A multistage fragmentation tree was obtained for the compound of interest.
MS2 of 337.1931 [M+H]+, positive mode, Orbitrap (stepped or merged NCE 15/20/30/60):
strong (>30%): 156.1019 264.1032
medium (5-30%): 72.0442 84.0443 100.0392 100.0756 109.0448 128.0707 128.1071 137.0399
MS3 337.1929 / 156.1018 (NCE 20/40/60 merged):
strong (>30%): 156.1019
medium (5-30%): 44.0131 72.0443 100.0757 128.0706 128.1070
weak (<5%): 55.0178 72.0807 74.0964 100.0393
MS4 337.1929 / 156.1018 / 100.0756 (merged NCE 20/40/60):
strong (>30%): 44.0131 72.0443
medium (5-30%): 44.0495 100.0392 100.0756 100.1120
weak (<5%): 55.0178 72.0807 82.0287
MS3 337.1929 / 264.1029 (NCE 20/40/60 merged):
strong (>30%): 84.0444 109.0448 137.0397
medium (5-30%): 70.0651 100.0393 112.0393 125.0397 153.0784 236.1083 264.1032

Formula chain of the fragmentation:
C18H26FN2O3+, minus C10H12FNO gives C8H14NO2+, minus C3H4O gives C5H10NO+
C18H26FN2O3+, minus C4H11N gives C14H15FNO3+
1. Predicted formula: C18H25FN2O3
2. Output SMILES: C1C(Oc2cccc(F)c2)CCN1C(=O)CCC(=O)N(CC)CC
